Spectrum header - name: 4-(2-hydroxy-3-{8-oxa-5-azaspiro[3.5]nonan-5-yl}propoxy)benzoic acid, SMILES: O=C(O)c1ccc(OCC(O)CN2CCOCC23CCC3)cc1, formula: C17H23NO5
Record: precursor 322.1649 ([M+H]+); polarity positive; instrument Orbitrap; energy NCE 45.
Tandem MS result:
44.0495 10 C2H6N+
56.0495 100 C3H6N+
58.0651 10 C3H8N+
70.0651 5 C4H8N+
74.0600 17 C3H8NO+
79.0542 8 C6H7+
82.0651 11 C5H8N+
95.0492 4 C6H7O+
96.0808 5 C6H10N+
100.0757 54 C5H10NO+
105.0699 38 C8H9+
133.0649 13 C9H9O+
140.1071 7 C8H14NO+
151.0391 18 C8H7O3+
177.0548 28 C10H9O3+
238.1077 54 C12H16NO4+
